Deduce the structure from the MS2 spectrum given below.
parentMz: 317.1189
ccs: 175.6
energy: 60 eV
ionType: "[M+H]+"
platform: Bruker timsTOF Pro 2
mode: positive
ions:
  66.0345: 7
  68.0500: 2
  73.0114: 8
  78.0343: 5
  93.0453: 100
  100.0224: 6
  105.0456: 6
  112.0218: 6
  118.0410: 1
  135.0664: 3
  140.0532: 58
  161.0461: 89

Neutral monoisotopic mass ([M+H]+): 317.1189 - 1.0073 = 316.1116 Da
Elemental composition C14H16N6OS (+3.1 ppm, RDBE 10), picked from 59 formulas within 10 ppm.
Major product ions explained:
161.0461 C7H5N4O+, loss of C7H12N2S
140.0532 C7H10NS+, loss of C7H7N5O
135.0664 C6H7N4+, loss of C8H10N2OS
100.0224 C4H6NS+, loss of C10H11N5O
66.0345 C4H4N+, loss of C10H13N5OS
Matched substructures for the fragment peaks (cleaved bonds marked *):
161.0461 *C(=O)Nc1nnc2ccccn12
140.0532 *C(C)(C)c1nc(C)cs1
135.0664 *Nc1nnc2ccccn12
100.0224 *c1nc(C)cs1
ID: c12ccccn1c(NC(=O)NC(C)(C)c1nc(C)cs1)nn2  FORMULA: C14H16N6OS
